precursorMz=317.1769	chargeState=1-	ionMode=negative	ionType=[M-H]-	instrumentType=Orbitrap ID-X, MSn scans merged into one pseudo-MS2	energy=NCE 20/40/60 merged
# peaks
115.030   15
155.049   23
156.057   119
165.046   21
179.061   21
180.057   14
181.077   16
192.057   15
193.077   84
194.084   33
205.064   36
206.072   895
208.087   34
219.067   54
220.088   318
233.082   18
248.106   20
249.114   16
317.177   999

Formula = C20H22N4
Smiles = CCCc1cc(NC2CCCC2)n2c(nc3ccccc32)c1C#N
